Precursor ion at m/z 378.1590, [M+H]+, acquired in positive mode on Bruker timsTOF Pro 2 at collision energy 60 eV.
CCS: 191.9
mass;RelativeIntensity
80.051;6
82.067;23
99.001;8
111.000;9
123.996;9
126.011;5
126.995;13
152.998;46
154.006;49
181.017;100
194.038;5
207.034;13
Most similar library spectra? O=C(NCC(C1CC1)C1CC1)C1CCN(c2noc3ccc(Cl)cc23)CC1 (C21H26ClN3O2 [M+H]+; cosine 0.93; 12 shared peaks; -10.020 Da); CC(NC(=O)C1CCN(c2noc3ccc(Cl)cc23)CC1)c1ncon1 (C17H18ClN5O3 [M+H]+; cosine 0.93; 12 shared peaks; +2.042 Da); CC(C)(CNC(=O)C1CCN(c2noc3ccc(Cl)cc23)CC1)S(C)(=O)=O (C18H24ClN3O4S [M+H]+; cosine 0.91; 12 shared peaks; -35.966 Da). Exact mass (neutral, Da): 377.1506. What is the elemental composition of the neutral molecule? C19H24ClN3O3. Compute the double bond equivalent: 9. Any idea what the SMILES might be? CN(CC(O)C1CC1)C(=O)C1CCN(c2noc3ccc(Cl)cc23)CC1.
